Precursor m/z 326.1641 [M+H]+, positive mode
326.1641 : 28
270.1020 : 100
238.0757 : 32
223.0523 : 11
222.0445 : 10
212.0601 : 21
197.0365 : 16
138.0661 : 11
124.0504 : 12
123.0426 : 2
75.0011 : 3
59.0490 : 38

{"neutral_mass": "325.1572", "formula": "C14H23N5O2S", "fragments": "270.1020 C10H16N5O2S+, 238.0757 C9H12N5OS+, 212.0601 C7H10N5OS+, 124.0504 C5H6N3O+, 59.0490 C3H7O+", "groups": "methoxy, thioether, pyrazole", "smiles": "CCC(C)Sc1nnc(-c2cn(C)nc2OC)n1CCOC", "instrument": "Orbitrap ID-X, MSn scans merged into one pseudo-MS2", "collision_energy": "NCE 20/30/40/60 merged"}
